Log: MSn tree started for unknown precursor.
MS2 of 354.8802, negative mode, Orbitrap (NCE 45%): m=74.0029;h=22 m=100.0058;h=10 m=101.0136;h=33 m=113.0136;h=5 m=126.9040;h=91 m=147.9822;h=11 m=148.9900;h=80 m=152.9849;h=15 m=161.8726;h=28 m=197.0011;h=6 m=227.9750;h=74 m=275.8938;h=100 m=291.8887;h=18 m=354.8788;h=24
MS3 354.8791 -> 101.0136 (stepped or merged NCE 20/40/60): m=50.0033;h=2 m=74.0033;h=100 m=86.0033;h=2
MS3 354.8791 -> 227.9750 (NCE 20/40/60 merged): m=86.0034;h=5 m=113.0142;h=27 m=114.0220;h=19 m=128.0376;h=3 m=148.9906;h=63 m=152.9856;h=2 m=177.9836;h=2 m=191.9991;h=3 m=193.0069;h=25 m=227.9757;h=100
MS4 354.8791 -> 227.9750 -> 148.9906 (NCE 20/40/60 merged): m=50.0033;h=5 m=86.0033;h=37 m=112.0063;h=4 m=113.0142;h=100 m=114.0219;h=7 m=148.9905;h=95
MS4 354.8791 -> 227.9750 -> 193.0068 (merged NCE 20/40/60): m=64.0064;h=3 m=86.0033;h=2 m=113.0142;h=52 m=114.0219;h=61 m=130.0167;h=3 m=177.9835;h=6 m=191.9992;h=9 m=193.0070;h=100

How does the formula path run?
C8H5ClIN2O2S- -(I)-> C8H5ClN2O2S- -(CH3O2S)-> C7H2ClN2-
C8H5ClIN2O2S- -(I)-> C8H5ClN2O2S- -(Cl)-> C8H5N2O2S-
Adduct	[M-H]-
Formula	C8H6ClIN2O2S
Smiles	CS(=O)(=O)c1nc2cc(I)c(Cl)cc2[nH]1
